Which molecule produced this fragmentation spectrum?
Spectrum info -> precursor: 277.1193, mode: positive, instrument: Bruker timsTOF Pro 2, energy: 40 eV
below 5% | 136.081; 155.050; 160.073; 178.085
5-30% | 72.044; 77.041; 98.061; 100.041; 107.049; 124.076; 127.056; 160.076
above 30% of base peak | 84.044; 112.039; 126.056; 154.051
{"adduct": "[M+H]+", "neutral_mass": "276.1110", "fragments": "154.051 C7H8NO3+; 126.056 C6H8NO2+; 84.044 C4H6NO+", "diagnostic_ions": "77.041 = phenyl", "formula": "C14H16N2O4", "rdbe": "8", "smiles": "COc1cccc(NC(=O)CCN2C(=O)CCC2=O)c1"}
